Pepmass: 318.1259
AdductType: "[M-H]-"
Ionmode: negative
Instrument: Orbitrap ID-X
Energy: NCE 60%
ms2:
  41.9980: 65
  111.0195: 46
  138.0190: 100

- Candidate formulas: C16H18FN3O3 (-0.1 ppm), C14H20F3N3S (+0.5 ppm), C17H22NO3P (-1.7 ppm), C13H22ClF4NO (+1.8 ppm), C12H22F4NO2P (+2.3 ppm); 21 CHNOPSFCl formulas within 5 ppm
- Molecular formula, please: C16H18FN3O3
- Can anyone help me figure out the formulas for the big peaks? 138.0190 C6H4NO3-; 111.0195 C4H3N2O2-; 41.9980 CNO-
- Structure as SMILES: O=C(CNC(=O)C1CC(=O)N(c2ccc(F)cc2)C1)N1CCC1
